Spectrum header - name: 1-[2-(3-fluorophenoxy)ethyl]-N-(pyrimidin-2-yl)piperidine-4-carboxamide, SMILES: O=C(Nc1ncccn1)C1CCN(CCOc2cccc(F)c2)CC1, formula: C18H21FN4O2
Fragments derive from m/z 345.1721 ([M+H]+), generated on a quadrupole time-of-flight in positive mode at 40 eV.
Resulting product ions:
major, > 30 %	222.130,250.125
moderate, 5–30 %	82.065,83.073,96.056,96.081,110.097,111.105,120.081,138.092,139.056,232.114
CCS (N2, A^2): 183.4
